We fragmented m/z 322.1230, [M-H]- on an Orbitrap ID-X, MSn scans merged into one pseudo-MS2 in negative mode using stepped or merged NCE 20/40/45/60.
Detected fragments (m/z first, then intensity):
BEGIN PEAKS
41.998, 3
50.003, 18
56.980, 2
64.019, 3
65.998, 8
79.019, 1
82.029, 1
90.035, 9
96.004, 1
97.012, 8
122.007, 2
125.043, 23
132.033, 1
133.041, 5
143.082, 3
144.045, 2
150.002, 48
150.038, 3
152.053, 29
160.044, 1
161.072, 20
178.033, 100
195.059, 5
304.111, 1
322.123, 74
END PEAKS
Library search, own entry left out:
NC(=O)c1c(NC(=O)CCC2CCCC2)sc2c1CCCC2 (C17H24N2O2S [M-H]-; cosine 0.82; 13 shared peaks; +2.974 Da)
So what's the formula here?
C15H21N3O3S
Notable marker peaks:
41.998 = cyanate
SMILES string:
NC(=O)c1c(NC(=O)CN2CCOCC2)sc2c1CCCC2
Identified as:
2-[(morpholin-4-ylacetyl)amino]-4,5,6,7-tetrahydro-1-benzothiophene-3-carboxamide
